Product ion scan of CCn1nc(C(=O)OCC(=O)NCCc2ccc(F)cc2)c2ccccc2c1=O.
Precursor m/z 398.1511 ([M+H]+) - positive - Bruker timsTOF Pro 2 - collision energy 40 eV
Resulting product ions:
# mass  Height
219.0779  314
201.0659  496
191.0457  39
175.0874  91
173.0717  342
173.0351  379
163.0582  44
147.0553  39
145.0394  269
135.0609  25
130.0294  999
123.0601  81
117.0447  28
102.0316  22
90.0344  33
Ion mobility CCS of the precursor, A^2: 191.7
